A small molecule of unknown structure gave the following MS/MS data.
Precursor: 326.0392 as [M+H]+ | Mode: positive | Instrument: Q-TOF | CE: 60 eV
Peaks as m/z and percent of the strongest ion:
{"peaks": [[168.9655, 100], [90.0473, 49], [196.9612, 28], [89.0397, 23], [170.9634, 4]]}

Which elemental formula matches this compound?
C14H16BrNO3
Annotated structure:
C1CN(C(=O)c2ccc(Br)cc2C)CC1(C)C(=O)O
Structure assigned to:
1-(4-bromo-2-methylbenzoyl)-3-methylpyrrolidine-3-carboxylic acid
